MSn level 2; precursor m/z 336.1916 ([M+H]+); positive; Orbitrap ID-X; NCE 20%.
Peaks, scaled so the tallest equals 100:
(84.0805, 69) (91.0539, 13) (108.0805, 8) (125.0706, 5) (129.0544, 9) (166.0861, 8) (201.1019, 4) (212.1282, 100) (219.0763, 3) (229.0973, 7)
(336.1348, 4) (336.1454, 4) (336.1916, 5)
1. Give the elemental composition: C17H25N3O4
2. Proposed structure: C(CC(=O)N1CCCC(Oc2nc(C)cc(C)n2)C1)C(=O)OCC
